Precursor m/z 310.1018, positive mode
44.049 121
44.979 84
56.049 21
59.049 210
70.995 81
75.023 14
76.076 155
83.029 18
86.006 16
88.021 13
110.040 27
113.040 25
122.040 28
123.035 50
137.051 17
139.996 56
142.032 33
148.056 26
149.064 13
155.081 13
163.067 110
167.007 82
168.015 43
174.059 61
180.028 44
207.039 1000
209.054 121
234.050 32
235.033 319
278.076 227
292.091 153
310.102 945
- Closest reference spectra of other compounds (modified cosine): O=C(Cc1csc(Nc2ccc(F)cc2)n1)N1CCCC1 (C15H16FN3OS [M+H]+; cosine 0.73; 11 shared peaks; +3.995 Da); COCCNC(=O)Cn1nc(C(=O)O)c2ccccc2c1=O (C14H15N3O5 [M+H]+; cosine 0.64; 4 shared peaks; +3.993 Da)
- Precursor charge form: [M+H]+
- Molecular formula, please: C14H16FN3O2S
- Suggested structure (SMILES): COCCNC(=O)Cc1csc(Nc2ccc(F)cc2)n1
- Instrument: Orbitrap ID-X, MSn scans merged into one pseudo-MS2
- Energy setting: stepped or merged NCE 20/30/40/60
